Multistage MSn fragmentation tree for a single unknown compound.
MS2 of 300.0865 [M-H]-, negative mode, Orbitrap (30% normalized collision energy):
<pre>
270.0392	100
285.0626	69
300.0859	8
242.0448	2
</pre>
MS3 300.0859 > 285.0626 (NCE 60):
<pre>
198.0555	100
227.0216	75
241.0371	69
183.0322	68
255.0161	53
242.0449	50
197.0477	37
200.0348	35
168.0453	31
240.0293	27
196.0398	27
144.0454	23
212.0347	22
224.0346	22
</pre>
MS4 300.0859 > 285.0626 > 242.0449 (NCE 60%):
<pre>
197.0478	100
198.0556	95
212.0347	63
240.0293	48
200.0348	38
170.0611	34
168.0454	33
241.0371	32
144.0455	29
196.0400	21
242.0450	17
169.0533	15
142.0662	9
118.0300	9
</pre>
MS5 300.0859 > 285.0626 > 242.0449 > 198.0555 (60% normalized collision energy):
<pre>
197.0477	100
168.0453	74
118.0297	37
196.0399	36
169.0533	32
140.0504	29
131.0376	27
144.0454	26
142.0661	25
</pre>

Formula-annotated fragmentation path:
C16H14NO5- -(CH3)-> C15H11NO5- -(C2H3O)-> C13H8NO4- -(CO2)-> C12H8NO2-
Formula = C16H15NO5
Class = Quinolines and derivatives / Benzoquinolines
Np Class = Alkaloids > Anthranilic acid alkaloids > Acridone alkaloids
Smiles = COc1cc2c(c(O)c1OC)c(=O)c1cccc(O)c1n2C
Name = 1,5-dihydroxy-2,3-dimethoxy-10-methyl-9-acridone
Main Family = Rutaceae
